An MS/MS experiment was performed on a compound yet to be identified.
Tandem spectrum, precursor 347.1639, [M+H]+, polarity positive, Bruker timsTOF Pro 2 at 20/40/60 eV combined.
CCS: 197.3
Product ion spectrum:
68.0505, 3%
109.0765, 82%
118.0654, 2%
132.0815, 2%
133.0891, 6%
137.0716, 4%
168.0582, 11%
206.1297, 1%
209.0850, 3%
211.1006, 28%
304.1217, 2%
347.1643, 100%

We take [M+H]+, so the intact neutral weighs 347.1639 - 1.0073 = 346.1566 Da.
Elemental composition C18H23ClN4O (+1.7 ppm, RDBE 9), picked from 65 formulas within 10 ppm.
Interpreting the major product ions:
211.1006 C11H16ClN2+, loss of C7H8N2O
168.0582 C9H11ClN+, loss of C9H13N3O
137.0716 C7H9N2O+, loss of C11H15ClN2
133.0891 C9H11N+, loss of C9H13ClN3O
109.0765 C6H9N2+, loss of C12H15ClN2O
68.0505 C4H6N+, loss of C14H18ClN3O
Parts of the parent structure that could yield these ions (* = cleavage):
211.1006 *N1CCN(c2cccc(Cl)c2C)CC1
137.0716 *C(=O)Cc1c(C)n[nH]c1C
109.0765 *Cc1c(C)n[nH]c1C
Structure: Cc1n[nH]c(C)c1CC(=O)N1CCN(c2cccc(Cl)c2C)CC1 (C18H23ClN4O).
